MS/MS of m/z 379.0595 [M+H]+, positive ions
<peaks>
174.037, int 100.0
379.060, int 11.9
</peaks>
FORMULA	C17H15FN2O3S2
FRAGMENTS	174.037 C10H8NS+
GROUPS	methoxy, sulfonamide, benzene ring, pyridine, thiophene, aryl fluoride
SMILES	COc1ccc(F)cc1S(=O)(=O)NCc1cccnc1-c1ccsc1
INSTRUMENT	Orbitrap ID-X
COLLISION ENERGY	30% (normalized)
